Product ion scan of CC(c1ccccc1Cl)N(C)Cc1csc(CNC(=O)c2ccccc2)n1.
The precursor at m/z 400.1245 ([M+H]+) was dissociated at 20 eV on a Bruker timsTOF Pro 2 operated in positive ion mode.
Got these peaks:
127.033 | 3 (C5H7N2S+); 139.031 | 9 (C8H8Cl+); 231.059 | 25 (C12H11N2OS+); 260.085 | 2 (C13H14N3OS+); 262.101 | 100 (C13H16N3OS+); 400.125 | 38 (C21H23ClN3OS+)
